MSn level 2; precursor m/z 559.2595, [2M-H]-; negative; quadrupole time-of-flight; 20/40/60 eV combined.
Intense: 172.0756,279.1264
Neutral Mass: 280.1324
Formula: C16H16N4O
Smiles: Cc1nc(-c2cccc(NCc3cccc(O)c3)c2)n[nH]1
